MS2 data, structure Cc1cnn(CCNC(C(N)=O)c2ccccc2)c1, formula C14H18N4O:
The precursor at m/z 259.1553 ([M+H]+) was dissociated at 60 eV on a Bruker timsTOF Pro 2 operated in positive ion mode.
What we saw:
DOMINANT (above 30% of base peak):
77.040 [C6H5+]	79.056 [C6H7+]	103.055 [C8H7+]	105.071 [C8H9+]	106.067 [C7H8N+]
INTERMEDIATE (5-30%):
90.048 [C7H6+]	91.055 [C7H7+]	109.077 [C6H9N2+]	115.055 [C9H7+]	117.058 [C8H7N+]	130.066 [C9H8N+]	132.082 [C9H10N+]
MINOR (below 5%):
83.061 [C4H7N2+]	89.039 [C7H5+]	105.035
